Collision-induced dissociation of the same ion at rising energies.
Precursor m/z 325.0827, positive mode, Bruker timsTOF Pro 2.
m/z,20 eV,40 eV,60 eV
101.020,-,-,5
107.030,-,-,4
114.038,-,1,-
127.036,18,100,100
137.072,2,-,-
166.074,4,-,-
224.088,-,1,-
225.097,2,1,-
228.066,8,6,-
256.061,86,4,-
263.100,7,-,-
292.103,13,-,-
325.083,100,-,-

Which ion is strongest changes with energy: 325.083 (C15H15F2N2O2S+) at the low end, 127.036 (C7H5F2+) at the high end.
ADDUCT	[M+H]+
FRAGMENTS	256.061 C12H12F2NOS+; 127.036 C7H5F2+
FORMULA	C15H14F2N2O2S
NAME	1-[(2,4-difluorophenyl)methyl]-3-(1,3-oxazol-2-ylsulfanyl)piperidin-2-one
SMILES	O=C1C(Sc2ncco2)CCCN1Cc1ccc(F)cc1F
